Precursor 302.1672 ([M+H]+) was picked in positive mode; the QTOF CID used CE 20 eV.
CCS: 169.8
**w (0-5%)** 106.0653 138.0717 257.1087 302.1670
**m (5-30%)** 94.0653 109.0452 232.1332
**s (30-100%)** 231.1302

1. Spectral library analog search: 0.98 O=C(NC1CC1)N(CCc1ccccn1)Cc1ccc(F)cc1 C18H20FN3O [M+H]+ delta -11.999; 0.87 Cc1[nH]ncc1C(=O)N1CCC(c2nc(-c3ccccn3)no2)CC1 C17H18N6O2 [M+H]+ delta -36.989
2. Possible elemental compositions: C19H24ClN (+0.7 ppm), C17H20FN3O (+2.9 ppm), C7H18F3N9O (+4.3 ppm), C14H24FN3OS (-8.3 ppm); 20 CHNOPSFCl formulas within 10 ppm
3. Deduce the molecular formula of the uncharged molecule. C17H20FN3O
4. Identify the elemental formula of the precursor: C17H21FN3O+
5. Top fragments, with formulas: 231.1302 C14H16FN2+, 109.0452 C7H6F+, 94.0653 C6H8N+
6. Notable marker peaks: 109.0452 = fluorobenzyl
7. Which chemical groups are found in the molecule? urea, benzene ring, pyridine, aryl fluoride
8. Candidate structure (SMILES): CCNC(=O)N(CCc1ccccn1)Cc1ccc(F)cc1
